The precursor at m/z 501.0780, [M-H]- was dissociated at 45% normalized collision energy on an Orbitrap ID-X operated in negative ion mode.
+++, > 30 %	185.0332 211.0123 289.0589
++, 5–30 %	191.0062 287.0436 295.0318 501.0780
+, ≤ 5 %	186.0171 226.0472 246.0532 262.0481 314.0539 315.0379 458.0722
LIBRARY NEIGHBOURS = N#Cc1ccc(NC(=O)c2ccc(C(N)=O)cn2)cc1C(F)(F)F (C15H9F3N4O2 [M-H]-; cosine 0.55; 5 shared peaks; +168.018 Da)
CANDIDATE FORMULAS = C13H24ClFN2O15 (+0.7 ppm), C24H12F6N4O2 (-2.3 ppm), C16H28Cl2F3N2O4PS (+3.2 ppm); 281 CHNOPSFCl formulas within 5 ppm
FORMULA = C24H12F6N4O2
FRAGMENTS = 289.0589 C15H8F3N2O-; 287.0436 C15H6F3N2O-; 211.0123 C9H2F3N2O-; 191.0062 C9HF2N2O-; 185.0332 C8H4F3N2-
NAME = DJ-V-159
SMILES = N#Cc1ccc(NC(=O)c2cccc(C(=O)Nc3ccc(C#N)c(C(F)(F)F)c3)c2)cc1C(F)(F)F
